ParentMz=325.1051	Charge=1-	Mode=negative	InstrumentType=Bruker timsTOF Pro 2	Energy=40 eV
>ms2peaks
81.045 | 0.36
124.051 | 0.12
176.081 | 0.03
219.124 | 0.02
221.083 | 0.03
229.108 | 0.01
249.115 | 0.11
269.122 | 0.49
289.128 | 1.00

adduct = [M+Cl]-
formula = C12H17F3N4O
name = 2-methyl-N-[1-(2,2,2-trifluoroethyl)piperidin-4-yl]-1H-imidazole-4-carboxamide
smiles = Cc1ncc(C(=O)NC2CCN(CC(F)(F)F)CC2)[nH]1
